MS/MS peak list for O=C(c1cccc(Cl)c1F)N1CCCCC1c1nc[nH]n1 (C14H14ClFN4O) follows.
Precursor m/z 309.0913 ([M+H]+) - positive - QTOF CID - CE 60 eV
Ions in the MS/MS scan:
{"mz_values": [128.991, 156.989, 108.985, 74.016, 93.014],
 "intensity_values": [100, 91, 25, 3, 3],
 "ion": ["C6H3ClF+", "", "", "", "C6H2F+"]}
